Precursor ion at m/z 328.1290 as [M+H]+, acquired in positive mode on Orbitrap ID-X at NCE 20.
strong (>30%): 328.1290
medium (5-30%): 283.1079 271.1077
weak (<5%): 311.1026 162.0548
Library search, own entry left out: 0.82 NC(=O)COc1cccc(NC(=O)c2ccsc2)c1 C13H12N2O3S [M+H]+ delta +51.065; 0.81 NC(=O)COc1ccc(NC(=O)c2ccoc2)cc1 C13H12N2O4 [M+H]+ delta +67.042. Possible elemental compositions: C15H19F2N3OS (+0.1 ppm), C17H17N3O4 (-0.6 ppm), C11H23Cl2N5O2 (-3.5 ppm), C18H13N7 (-4.6 ppm); 26 CHNOPSFCl formulas within 5 ppm. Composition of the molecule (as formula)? C17H17N3O4. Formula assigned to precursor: C17H18N3O4+. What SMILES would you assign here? NC(=O)COc1ccc(NC(=O)c2cc(C3CC3)[nH]c(=O)c2)cc1.
